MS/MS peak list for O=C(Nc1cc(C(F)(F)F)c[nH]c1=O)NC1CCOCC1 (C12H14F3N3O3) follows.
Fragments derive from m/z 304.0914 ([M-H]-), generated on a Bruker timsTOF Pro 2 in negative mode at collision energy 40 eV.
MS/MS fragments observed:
High (above 30% of base peak): 157.022	177.029	183.001	203.007
Mid (5-30%): 135.000
CCS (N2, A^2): 164.4
